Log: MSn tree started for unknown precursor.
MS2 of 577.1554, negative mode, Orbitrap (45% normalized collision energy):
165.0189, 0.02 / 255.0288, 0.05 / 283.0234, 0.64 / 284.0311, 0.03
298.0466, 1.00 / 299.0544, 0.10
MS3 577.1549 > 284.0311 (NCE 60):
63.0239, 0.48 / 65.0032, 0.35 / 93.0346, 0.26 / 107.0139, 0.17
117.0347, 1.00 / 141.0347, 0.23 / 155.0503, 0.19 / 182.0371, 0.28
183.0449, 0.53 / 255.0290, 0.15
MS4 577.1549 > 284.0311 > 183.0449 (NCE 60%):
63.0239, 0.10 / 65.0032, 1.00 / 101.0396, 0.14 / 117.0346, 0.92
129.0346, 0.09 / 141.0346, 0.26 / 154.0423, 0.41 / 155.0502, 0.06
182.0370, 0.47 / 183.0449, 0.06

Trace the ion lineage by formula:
C27H29O14- -(C12H21O8)-> C15H8O6-
1. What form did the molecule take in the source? [M-H]-
2. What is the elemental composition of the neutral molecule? C27H30O14
3. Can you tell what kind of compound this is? Phenylpropanoids and polyketides > Flavonoids > Flavonoid glycosides
4. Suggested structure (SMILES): COc1cc(O)c2c(=O)c(OC3OC(CO)C(O)C3OC3OC(C)C(O)C(O)C3O)c(-c3ccc(O)cc3)oc2c1
